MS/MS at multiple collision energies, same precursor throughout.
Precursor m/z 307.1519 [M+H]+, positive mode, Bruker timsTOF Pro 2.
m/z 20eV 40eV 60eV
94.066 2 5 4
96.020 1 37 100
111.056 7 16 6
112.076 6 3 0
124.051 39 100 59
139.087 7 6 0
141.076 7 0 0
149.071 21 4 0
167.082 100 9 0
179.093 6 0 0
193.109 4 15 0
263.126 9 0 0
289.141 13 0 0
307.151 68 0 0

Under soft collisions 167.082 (C8H11N2O2+) leads; under hard collisions 96.020 (C3H2N3O+) leads.
{"fragments": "289.141 C13H17N6O2+; 193.109 C9H13N4O+; 167.082 C8H11N2O2+; 149.071 C8H9N2O+; 124.051 C5H6N3O+; 111.056 C5H7N2O+; 96.020 C3H2N3O+", "formula": "C13H18N6O3", "smiles": "CCn1ncc(C(=O)NC2COCC2Oc2cnn(C)c2)n1"}
